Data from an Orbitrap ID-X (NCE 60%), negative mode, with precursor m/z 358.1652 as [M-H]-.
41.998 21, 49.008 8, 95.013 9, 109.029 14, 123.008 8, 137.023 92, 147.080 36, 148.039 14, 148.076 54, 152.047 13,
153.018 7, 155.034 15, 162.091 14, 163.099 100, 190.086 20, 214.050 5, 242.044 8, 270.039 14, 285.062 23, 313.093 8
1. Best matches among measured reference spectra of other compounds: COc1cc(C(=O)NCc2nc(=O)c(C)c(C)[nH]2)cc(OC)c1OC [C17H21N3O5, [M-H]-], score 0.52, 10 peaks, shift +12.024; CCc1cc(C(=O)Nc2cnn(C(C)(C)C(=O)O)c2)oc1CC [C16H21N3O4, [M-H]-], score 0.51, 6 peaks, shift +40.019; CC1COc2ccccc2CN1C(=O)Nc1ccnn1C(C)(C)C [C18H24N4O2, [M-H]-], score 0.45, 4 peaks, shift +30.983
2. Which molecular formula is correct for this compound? C20H25NO5
3. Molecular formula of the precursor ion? C20H24NO5-
4. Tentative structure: COc1cc(C(=O)Nc2cc(C)c(O)cc2C(C)C)cc(OC)c1OC
